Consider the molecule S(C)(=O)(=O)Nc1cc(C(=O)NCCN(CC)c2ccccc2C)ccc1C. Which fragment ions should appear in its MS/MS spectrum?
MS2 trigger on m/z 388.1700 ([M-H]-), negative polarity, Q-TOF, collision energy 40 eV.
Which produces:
strong (>30%): 78.9860 [CH3O2S-] 388.1719 [C20H26N3O3S-] 309.1851 [C19H23N3O-] 134.0977 [C9H12N-] 239.0496 [C10H11N2O3S-]
medium (5-30%): 310.1916 [C19H24N3O-] 63.9626 [O2S-] 175.0872 [C10H11N2O-] 161.0718 [C9H9N2O-] 282.1612 [C17H20N3O-] 76.9703 [CHO2S-] 253.0652 [C11H13N2O3S-]
Collision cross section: 196.4
